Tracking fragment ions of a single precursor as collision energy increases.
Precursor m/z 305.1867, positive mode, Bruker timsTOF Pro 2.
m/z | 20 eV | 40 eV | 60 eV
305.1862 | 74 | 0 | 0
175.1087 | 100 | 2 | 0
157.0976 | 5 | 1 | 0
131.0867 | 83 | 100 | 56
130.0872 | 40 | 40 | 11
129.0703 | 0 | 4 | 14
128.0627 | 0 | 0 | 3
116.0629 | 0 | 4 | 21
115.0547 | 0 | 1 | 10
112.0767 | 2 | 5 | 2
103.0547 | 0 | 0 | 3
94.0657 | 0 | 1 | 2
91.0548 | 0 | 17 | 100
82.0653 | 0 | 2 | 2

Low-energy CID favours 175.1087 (C7H15N2O3+), whereas high-energy CID favours 91.0548 (C7H7+).
State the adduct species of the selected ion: [M+H]+. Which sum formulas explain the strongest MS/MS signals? 175.1087 C7H15N2O3+, 131.0867 C10H11+, 130.0872 C6H12NO2+, 129.0703 C10H9+, 116.0629 C9H8+, 91.0548 C7H7+. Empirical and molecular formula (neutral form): C17H24N2O3. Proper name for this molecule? 2-[4-hydroxy-2-(hydroxymethyl)pyrrolidin-1-yl]-N-(1,2,3,4-tetrahydronaphthalen-1-yl)acetamide. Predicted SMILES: C1C(O)CN(CC(=O)NC2CCCc3ccccc32)C1CO.
